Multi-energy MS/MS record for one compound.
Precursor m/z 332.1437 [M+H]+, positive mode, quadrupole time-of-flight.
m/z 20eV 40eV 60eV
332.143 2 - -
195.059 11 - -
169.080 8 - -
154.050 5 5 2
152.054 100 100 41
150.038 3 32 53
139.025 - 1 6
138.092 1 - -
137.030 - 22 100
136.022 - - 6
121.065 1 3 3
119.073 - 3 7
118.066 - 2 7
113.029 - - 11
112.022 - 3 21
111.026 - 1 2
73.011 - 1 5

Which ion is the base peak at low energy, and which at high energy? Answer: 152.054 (C8H10NS+) and 137.030 (C7H7NS+), respectively.
Elemental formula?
C17H21N3O2S
Best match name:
3-[cyclopropyl(4-methyl-1,3-thiazol-2-yl)methyl]-1-[2-(4-hydroxyphenyl)ethyl]urea
Candidate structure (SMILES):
Cc1csc(C(NC(=O)NCCc2ccc(O)cc2)C2CC2)n1
